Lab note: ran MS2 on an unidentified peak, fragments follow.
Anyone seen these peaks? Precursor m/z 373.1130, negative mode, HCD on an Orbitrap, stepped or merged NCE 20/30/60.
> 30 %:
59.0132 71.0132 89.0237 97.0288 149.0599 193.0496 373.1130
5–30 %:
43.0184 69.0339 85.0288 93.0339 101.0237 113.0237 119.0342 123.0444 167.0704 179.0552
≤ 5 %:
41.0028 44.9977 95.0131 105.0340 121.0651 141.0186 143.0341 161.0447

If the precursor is [M-H]-, then M = 373.1130 + 1.0073 = 374.1203 Da.
How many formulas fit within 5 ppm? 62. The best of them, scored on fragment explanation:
C15H17F3N4O4 +0.2 ppm, 100%
C13H14N10O4 +0.9 ppm, 100%
C17H23FO6S +0.9 ppm, 100%
C16H22O10 -2.7 ppm, 100%
Result: C16H22O10 (-2.7 ppm, RDBE 6). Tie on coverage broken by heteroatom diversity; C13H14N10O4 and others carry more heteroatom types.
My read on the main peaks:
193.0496 C10H9O4-, loss of a hexose (C6H12O6)
149.0599 C9H9O2-, loss of C7H12O8
97.0288 C5H5O2-, loss of C11H16O8
89.0237 C3H5O3-, loss of C13H16O7
71.0132 C3H3O2-, loss of C13H18O8
69.0339 C4H5O-, loss of C12H16O9
59.0132 C2H3O2-, loss of C14H18O8; acetate or sugar cross-ring ion
Annotation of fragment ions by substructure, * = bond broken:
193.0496 *C1OC=C2C(=O)OC(O)CC2C1C=C
Natural-product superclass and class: Terpenoids; Monoterpenoids; Secoiridoid monoterpenoids
Source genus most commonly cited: Sinoadina
Spectrum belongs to Secologanic acid (C16H22O10); structure given as C=CC1C(OC2OC(CO)C(O)C(O)C2O)OC=C2C(=O)OC(O)CC21.
A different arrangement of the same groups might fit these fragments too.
